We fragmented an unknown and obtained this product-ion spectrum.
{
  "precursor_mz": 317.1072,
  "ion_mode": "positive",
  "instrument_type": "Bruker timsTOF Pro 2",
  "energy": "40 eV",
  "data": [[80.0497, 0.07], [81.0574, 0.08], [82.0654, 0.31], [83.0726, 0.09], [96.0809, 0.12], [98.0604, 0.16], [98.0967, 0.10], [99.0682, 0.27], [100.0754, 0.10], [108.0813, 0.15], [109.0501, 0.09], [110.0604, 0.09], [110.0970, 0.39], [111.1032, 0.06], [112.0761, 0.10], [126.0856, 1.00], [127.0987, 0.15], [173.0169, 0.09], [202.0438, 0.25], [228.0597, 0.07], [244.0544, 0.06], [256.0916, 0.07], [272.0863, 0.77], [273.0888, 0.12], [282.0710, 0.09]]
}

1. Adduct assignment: [M+H]+
2. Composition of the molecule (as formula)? C14H18ClFN2O3
3. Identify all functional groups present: amide, alcohol, tertiary amine, benzene ring, piperidine, aryl fluoride, aryl chloride
4. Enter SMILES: c1(OCCN2CCCC(O)(C(N)=O)C2)ccc(F)cc1Cl
